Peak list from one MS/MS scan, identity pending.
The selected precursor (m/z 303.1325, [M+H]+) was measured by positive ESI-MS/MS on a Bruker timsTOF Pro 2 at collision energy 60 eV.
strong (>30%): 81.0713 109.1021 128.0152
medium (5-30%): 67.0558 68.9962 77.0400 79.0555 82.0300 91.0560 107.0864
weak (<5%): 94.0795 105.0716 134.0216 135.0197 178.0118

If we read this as [M+H]+, the neutral should be 303.1325 - 1.0073 = 302.1252 Da.
Formula: C14H17F3N2O2, +3.3 ppm, RDBE 6 (one of 39 candidates at 10 ppm).
Fragment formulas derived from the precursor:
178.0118 C6H3F3NO2+, loss of C8H15N
134.0216 C5H3F3N+, loss of C9H15NO2
109.1021 C8H13+, loss of C6H5F3N2O2
94.0795 C7H10+, loss of C7H8F3N2O2
81.0713 C6H9+, loss of C8H9F3N2O2
67.0558 C5H7+, loss of C9H11F3N2O2
Fragment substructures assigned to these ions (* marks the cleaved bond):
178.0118 *C(=O)c1c(C)noc1C(F)(F)F
109.1021 *CC1(C2CC2)CCC1
94.0795 *C1(C2CC2)CCC1
67.0558 *CC1(*)CCC1
We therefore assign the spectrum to Cc1noc(C(F)(F)F)c1C(=O)NCC1(C2CC2)CCC1, a compound of formula C14H17F3N2O2.
